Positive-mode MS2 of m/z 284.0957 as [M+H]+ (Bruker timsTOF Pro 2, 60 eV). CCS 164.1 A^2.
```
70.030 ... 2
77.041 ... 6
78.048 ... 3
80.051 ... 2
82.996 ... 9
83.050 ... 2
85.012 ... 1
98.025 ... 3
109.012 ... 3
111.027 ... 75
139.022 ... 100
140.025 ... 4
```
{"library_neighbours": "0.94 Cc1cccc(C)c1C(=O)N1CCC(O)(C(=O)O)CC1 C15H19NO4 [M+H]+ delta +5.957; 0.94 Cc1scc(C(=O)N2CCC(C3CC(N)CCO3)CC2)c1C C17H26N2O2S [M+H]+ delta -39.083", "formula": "C13H17NO4S", "precursor_ion": "C13H18NO4S+", "fragments": "139.022 C7H7OS+, 111.027 C6H7S+", "rdbe": "6", "smiles": "Cc1scc(C(=O)N2CCC(O)(C(=O)O)CC2)c1C"}
